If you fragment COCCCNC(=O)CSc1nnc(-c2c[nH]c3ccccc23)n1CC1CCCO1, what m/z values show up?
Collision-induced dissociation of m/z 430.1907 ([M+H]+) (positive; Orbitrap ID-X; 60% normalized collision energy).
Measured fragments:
strong (>30%): 43.018 [C2H3O+] 144.044
medium (5-30%): 57.070 [C4H9+] 67.054 [C5H7+] 85.064 [C5H9O+] 142.052 142.065 143.060 198.066 229.054 [C11H9N4S+]
weak (<5%): 55.054 [C4H7+] 115.054 170.071 185.082 [C10H9N4+] 201.035 216.047
